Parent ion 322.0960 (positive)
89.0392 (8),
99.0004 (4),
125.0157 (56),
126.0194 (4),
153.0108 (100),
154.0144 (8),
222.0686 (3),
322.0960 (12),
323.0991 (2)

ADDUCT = [M+H]+
CANDIDATE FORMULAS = C15H16ClN3O3 (+2.2 ppm), C13H21ClNO4P (-3.0 ppm), C21H11N3O (-4.6 ppm), C14H13F2N5S (+8.6 ppm); 68 CHNOPSFCl formulas within 10 ppm
FORMULA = C15H16ClN3O3
GROUPS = amide; benzene ring; pyrazole; aryl chloride
NAME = 3-chloro-2-methyl-N-[(3S,4S)-4-(1H-pyrazol-4-yloxy)oxolan-3-yl]benzamide
SMILES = Cc1c(Cl)cccc1C(=O)NC1COCC1Oc1cn[nH]c1
INSTRUMENT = Bruker timsTOF Pro 2
COLLISION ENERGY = 20/40/60 eV combined
CCS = 170.1
